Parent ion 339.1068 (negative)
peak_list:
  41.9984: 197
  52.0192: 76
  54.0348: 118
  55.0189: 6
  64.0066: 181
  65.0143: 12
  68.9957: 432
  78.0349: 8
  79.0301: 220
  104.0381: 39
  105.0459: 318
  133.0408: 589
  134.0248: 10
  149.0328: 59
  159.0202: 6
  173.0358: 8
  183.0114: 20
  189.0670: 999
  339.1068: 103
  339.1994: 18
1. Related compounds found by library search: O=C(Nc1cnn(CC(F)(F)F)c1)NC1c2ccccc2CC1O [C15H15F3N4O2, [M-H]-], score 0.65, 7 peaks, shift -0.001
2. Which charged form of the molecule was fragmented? [M-H]-
3. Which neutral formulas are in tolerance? C12H22ClFN4O2S (+1.4 ppm), C15H15F3N4O2 (-1.9 ppm), C10H18F2N6O3S (+3.4 ppm), C10H13FN10O3 (-4.5 ppm), C9H21Cl2F3N6 (-4.7 ppm); 39 CHNOPSFCl formulas within 5 ppm
4. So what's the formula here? C15H15F3N4O2
5. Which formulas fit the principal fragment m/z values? 189.0670 C10H9N2O2-, 133.0408 C7H5N2O-, 105.0459 C6H5N2-, 79.0301 C4H3N2-, 68.9957 CF3-
6. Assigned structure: CCC(=O)Nc1ccc(NC(=O)c2cc(C(F)(F)F)nn2C)cc1
7. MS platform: Orbitrap ID-X, MSn scans merged into one pseudo-MS2
8. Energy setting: NCE 20/30/40/60 merged
